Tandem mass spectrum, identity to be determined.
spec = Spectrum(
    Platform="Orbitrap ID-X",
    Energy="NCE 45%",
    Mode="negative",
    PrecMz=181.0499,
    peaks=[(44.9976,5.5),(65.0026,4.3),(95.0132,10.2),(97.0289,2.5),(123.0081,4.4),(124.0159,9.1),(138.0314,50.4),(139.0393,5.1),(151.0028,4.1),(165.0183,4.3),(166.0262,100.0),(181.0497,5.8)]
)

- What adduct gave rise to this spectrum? [M-H]-
- Calc. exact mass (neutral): 182.0579
- Peak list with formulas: 166.0262 C8H6O4-; 165.0183 C8H5O4-; 151.0028 C7H3O4-; 139.0393 C7H7O3-; 138.0314 C7H6O3-; 124.0159 C6H4O3-; 123.0081 C6H3O3-; 95.0132 C5H3O2-
- Looking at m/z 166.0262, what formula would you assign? C8H6O4-
- Composition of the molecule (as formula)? C9H10O4
- Ring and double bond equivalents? 5
- Predicted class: Organic oxygen compounds > Organooxygen compounds
- From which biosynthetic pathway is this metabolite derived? Polyketides / Phloroglucinols / Acyl phloroglucinols
- Detected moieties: ketone, phenol, methoxy, benzene ring
- Assigned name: 1-(2,4-Dihydroxy-6-methoxyphenyl)ethan-1-one
- SMILES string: c1(C(C)=O)c(O)cc(O)cc1OC
